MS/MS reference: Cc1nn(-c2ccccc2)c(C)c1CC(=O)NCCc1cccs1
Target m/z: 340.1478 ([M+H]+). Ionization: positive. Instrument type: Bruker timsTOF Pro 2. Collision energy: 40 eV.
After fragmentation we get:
+++ (>30%): 185.1080, 111.0269 | ++ (5-30%): 144.0813, 230.1295, 213.1026 | + (<5%): 340.1473, 130.0657, 77.0391, 171.0925
